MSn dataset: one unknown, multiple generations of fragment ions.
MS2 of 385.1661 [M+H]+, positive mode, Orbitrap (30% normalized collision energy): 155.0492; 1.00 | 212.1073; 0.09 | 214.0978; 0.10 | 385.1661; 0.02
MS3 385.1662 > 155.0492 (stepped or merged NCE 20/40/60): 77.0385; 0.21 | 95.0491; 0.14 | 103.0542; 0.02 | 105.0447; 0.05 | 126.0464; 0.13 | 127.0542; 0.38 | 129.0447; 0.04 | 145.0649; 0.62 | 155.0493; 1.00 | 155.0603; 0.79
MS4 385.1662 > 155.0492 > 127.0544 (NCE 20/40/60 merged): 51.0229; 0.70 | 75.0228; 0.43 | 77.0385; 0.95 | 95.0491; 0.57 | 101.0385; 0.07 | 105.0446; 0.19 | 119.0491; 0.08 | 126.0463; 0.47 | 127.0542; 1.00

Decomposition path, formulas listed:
C23H21N4O2+ -(C12H14N4O)-> C11H7O+ -(CO)-> C10H7+
- Formula: C23H20N4O2
- Output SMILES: O=C(NCCCn1nc(-c2ccncc2)ccc1=O)c1ccc2ccccc2c1
